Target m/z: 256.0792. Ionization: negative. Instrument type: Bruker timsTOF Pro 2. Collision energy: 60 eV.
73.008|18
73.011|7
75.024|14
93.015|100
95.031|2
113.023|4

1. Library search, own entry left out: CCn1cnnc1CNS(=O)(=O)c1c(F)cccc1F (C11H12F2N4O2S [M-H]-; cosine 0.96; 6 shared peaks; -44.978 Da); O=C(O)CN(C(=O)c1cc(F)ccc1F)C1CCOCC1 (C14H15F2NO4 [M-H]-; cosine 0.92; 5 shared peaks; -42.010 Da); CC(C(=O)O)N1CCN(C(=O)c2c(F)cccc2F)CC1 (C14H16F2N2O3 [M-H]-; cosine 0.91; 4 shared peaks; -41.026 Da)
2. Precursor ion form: [M-H]-
3. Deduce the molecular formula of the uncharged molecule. C12H13F2NO3
4. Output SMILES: c1ccc(F)c(C(=O)NC(C(=O)O)C(C)C)c1F
